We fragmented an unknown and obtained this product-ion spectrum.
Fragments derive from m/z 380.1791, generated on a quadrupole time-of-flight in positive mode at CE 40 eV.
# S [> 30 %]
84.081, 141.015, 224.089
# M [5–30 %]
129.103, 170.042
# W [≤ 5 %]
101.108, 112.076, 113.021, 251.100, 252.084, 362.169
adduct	[M+H]+
formula	C19H23F2N3O3
smiles	O=C(NC1CCCCNC1=O)C1CCN(C(=O)c2ccc(F)cc2F)CC1
